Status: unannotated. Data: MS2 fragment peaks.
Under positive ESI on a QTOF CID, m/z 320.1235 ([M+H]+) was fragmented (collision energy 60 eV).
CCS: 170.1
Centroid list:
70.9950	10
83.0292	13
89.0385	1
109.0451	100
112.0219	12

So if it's [M+H]+, the molecule itself is 320.1235 - 1.0073 = 319.1162 Da.
Taking C16H18FN3OS from the 48 candidates at 10 ppm (+2.4 ppm error, RDBE 9).
Fragment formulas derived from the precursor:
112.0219 C5H6NS+, loss of C11H13FN2O
109.0451 C7H6F+, loss of C9H13N3OS; fluorobenzyl
Bond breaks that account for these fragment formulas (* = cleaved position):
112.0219 *Cc1csc(C)n1
109.0451 *Cc1ccccc1F
Answer: 1-cyclopropyl-1-[(2-fluorophenyl)methyl]-3-[(2-methyl-1,3-thiazol-4-yl)methyl]urea; C16H18FN3OS; Cc1nc(CNC(=O)N(Cc2ccccc2F)C2CC2)cs1
